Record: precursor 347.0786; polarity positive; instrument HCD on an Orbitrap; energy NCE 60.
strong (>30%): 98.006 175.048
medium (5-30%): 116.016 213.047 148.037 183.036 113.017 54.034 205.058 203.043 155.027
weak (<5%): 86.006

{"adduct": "[M+H]+", "candidate_formulas": "C13H13F3N4O2S (+0.6 ppm), C11H16ClN6O3P (+0.9 ppm), C15H17ClF2N2OS (-1.4 ppm), C17H18Cl2F2O (+3.0 ppm); 54 CHNOPSFCl formulas within 5 ppm", "formula": "C13H13F3N4O2S", "fragments": "213.047 C9H7F2N2O2+, 183.036 C8H5F2N2O+, 175.048 C7H6F3N2+, 113.017 C4H5N2S+, 98.006 C4H4NS+", "groups": "amide, pyrazole, thiazole, trifluoromethyl", "name": "N-[(1,3-thiazol-2-yl)methyl]-2-[3-(trifluoromethyl)-1H,4H,6H,7H-pyrano[4,3-c]pyrazol-1-yl]acetamide", "smiles": "O=C(Cn1nc(C(F)(F)F)c2c1CCOC2)NCc1nccs1"}
